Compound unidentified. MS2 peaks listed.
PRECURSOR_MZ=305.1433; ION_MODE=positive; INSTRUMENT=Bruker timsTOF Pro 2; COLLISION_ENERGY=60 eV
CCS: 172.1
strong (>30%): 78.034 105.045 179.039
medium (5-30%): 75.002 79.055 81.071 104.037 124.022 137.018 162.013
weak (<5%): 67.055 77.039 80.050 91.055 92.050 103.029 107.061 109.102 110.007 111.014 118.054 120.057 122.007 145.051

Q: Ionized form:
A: [M+H]+
Q: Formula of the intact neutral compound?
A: C15H20N4OS
Q: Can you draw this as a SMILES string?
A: OCC1CCCCCC1Nc1nnc(-c2ccccn2)s1
